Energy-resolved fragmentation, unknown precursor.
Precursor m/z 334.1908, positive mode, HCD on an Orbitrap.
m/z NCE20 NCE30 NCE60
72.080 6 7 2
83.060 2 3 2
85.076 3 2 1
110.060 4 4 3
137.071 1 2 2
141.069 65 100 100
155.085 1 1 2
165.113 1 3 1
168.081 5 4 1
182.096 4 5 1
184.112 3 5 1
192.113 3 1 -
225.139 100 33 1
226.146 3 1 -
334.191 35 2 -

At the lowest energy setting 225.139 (C15H17N2+) is the base peak; at the highest, 141.069 (C11H9+) is.
Ion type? [M+H]+. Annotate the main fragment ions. 225.139 C15H17N2+, 141.069 C11H9+. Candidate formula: C21H23N3O. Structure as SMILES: CC(=NN1CCN(Cc2cccc3ccccc23)CC1)c1ccco1.
